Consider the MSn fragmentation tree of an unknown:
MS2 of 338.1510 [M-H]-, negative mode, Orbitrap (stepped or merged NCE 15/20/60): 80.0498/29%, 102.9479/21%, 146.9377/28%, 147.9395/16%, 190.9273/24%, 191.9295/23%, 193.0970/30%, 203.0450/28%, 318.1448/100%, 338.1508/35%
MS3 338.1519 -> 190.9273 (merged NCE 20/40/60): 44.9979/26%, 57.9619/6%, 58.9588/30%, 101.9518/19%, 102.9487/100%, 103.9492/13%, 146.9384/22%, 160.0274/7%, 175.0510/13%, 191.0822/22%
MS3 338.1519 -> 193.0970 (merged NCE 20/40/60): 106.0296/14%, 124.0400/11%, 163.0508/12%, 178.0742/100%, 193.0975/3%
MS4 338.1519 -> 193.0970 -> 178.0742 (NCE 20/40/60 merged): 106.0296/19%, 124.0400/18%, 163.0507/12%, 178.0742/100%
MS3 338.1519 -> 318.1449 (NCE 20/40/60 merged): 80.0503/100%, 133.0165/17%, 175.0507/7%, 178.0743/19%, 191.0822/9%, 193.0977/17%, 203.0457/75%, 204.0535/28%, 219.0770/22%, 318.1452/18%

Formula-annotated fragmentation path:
C16H21FN3O4- -(C6H8FNO2)-> C10H13N2O2- -(CH3)-> C9H10N2O2-
C16H21FN3O4- -(FH)-> C16H20N3O4-
{"formula": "C16H22FN3O4", "smiles": "COc1cc(C(=O)N(C)C)ccc1NC(=O)N1CCC(F)(CO)C1"}
